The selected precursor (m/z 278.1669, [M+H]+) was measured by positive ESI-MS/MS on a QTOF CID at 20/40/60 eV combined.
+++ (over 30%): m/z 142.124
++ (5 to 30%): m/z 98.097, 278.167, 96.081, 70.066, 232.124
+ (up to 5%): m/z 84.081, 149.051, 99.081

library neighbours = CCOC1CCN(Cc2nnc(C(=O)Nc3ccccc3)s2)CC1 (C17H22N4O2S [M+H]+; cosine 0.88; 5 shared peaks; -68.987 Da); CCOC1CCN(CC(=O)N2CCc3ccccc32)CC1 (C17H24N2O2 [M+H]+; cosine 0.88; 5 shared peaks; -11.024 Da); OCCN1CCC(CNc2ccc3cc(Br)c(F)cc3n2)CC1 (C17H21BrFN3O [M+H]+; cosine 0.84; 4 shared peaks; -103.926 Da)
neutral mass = 277.1590
formula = C15H20FN3O
fragments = 142.124 C8H16NO+; 98.097 C6H12N+; 96.081 C6H10N+
smiles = CCOC1CCCN(Cc2nc3c(F)cccc3[nH]2)C1
name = 2-[(3-ethoxypiperidin-1-yl)methyl]-4-fluoro-1H-1,3-benzodiazole
